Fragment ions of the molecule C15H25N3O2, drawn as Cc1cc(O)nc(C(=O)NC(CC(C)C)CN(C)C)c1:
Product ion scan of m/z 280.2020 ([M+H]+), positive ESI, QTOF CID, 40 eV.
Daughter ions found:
s (>30%):
135.056 [C7H7N2O+], 108.045 [C6H6NO+]
m (5-30%):
136.040 [C7H6NO2+], 117.046 [C7H5N2+], 83.086 [C6H11+], 235.145 [C13H19N2O2+]
w (<5%):
128.144 [C8H18N+], 80.050 [C5H6N+]
Ion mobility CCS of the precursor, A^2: 172.2
